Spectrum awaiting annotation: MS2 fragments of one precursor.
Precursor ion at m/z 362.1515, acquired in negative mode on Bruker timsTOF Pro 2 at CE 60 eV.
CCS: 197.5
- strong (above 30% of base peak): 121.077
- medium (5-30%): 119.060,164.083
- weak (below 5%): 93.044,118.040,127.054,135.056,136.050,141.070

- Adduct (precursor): [M-H]-
- Which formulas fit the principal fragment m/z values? 164.083 C8H10N3O-; 121.077 C7H9N2-; 119.060 C7H7N2-
- m/z 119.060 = C7H7N2-
- Elemental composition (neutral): C21H21N3O3
- Degrees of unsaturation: 13
- Structural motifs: carboxylic acid; amide; benzene ring; pyrazole
- What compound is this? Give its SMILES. O=C(O)CC(NC(=O)c1cnn2c1CCCC2)c1ccc2ccccc2c1
